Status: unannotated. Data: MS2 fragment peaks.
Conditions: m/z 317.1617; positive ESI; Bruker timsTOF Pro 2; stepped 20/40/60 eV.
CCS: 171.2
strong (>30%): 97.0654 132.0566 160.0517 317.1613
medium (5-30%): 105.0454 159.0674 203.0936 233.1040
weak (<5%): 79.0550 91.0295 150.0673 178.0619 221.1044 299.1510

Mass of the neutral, [M+H]+ basis: 317.1617 - 1.0073 = 316.1544 Da
36 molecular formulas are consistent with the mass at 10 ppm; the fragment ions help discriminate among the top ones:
C14H25N2O4P -2.4 ppm, 100%
C16H20N4O3 +2.8 ppm, 100%
C15H25ClN2O3 -3.0 ppm, 95%
C12H24F3N2O2P +5.3 ppm, 94%
C9H17FN10O2 +7.7 ppm, 97%
Equal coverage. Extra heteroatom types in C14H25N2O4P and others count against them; C16H20N4O3 stands (+2.8 ppm, RDBE 9).
Reading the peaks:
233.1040 C11H13N4O2+, loss of C5H8O
221.1044 C10H13N4O2+, loss of C6H8O
203.0936 C10H11N4O+, loss of C6H10O2
160.0517 C8H6N3O+, loss of C8H15NO2
159.0674 C8H7N4+, loss of C8H14O3
132.0566 C7H6N3+, loss of C9H15NO3
97.0654 C6H9O+, loss of C10H12N4O2
Structure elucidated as Cn1cnc2c(C(=O)N3CCOC4(CCCOC4)C3)ccnc21; its formula is C16H20N4O3.
